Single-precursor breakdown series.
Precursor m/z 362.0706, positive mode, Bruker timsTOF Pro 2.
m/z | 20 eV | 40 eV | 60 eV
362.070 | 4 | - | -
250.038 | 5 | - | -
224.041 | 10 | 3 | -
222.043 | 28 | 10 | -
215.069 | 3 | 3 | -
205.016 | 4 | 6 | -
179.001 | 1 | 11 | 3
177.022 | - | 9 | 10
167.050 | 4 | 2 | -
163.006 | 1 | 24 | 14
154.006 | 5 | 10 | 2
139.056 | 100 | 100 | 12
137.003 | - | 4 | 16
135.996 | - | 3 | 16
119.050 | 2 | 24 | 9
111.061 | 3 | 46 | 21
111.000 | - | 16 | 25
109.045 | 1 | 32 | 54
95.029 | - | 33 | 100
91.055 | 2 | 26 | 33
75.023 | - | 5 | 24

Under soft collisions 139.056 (C8H8FO+) leads; under hard collisions 95.029 (C6H4F+) leads.
ADDUCT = [M+H]+
FORMULA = C17H13ClFN3O3
SMILES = CC(Oc1ccc(F)cc1)C(=O)Nc1nonc1-c1ccc(Cl)cc1
